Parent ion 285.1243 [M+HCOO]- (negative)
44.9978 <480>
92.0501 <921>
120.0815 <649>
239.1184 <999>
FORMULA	C15H16N2O
CLASS	N-phenylureas
GROUPS	urea, benzene ring
SMILES	CCc1ccc(NC(=O)Nc2ccccc2)cc1
NAME	INH14
INSTRUMENT	Orbitrap ID-X
COLLISION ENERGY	NCE 15/20/60 merged
